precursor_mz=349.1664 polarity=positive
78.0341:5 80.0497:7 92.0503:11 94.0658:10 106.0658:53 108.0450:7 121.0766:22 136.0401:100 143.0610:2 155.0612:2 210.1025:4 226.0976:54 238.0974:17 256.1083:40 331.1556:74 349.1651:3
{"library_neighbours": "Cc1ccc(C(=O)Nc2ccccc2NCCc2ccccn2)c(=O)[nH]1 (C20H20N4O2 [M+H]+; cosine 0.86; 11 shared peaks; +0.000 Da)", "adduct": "[M+H]+", "candidate_formulas": "C17H29FO2S2 (-0.5 ppm), C20H20N4O2 (+1.4 ppm), C12H27ClF2N4OS (+8.3 ppm), C12H21FN6O5 (+9.7 ppm); 62 CHNOPSFCl formulas within 10 ppm", "formula": "C20H20N4O2", "neutral_losses": "H2O (water) to 331.1556", "smiles": "Cc1cc(=O)c(C(=O)Nc2ccccc2NCCc2ccccn2)c[nH]1", "instrument": "Bruker timsTOF Pro 2", "collision_energy": "20/40/60 eV combined", "ccs": "184.3"}
